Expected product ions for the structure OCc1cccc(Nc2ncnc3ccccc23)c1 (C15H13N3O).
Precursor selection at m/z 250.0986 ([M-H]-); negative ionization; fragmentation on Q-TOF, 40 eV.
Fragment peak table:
144.057 100
220.088 25
218.074 24
250.099 18
117.046 15
248.083 12
231.081 11
193.077 9
232.089 8
233.096 5
142.041 3
230.074 2
